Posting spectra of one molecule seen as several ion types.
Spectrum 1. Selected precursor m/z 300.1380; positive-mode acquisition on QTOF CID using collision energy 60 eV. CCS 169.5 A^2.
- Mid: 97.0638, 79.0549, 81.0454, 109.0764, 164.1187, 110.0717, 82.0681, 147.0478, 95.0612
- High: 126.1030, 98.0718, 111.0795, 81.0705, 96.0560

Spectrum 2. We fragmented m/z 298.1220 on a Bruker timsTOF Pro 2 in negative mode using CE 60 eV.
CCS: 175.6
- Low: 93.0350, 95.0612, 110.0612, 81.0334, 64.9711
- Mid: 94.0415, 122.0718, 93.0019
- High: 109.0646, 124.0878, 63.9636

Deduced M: 299.1307 from 300.1380 as [M+H]+, 299.1293 from 298.1220 as [M-H]-.
Formula	C13H21N3O3S
Fragments	from the [M-H]- precursor, 124.0878 C6H10N3-, 122.0718 C6H8N3-, 109.0646 C7H9O-, 94.0415 C4H4N3-, 63.9636 O2S-
Smiles	CCc1cc(NC(=O)CC2CCCS(=O)(=O)C2)n(C)n1
